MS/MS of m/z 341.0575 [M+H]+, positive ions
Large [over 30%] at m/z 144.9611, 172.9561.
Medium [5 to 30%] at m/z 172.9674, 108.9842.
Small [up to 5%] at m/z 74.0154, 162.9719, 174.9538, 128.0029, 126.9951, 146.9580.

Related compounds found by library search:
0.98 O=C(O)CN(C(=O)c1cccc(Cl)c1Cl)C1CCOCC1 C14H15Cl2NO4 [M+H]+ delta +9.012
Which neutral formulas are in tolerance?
C10H15ClFN4O4P (-0.4 ppm), C14H14Cl2N4O2 (+2.5 ppm), C9H13F5N2O4S (-4.1 ppm), C8H15ClF2N2O8 (+5.1 ppm), C18H10F2N2OS (+6.0 ppm); 129 CHNOPSFCl formulas within 10 ppm
Neutral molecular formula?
C14H14Cl2N4O2
Formula, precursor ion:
C14H15Cl2N4O2+
Assigned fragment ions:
172.9561 C7H3Cl2O+, 144.9611 C6H3Cl2+, 108.9842 C6H2Cl+
Double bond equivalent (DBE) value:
9
Can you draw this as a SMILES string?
COC1CC(c2ncn[nH]2)N(C(=O)c2cccc(Cl)c2Cl)C1
MS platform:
Bruker timsTOF Pro 2
Energy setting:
60 eV
Collision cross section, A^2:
171.9
